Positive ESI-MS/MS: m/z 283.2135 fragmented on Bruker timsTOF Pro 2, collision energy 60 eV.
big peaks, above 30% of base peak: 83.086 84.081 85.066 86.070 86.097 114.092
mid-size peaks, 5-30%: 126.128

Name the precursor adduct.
[M+H]+
Neutral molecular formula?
C14H26N4O2
SMILES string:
CCN(Cc1nc(N(C)C)no1)C1CCOC(C)(C)C1
Name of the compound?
5-{[(2,2-dimethyloxan-4-yl)(ethyl)amino]methyl}-N,N-dimethyl-1,2,4-oxadiazol-3-amine
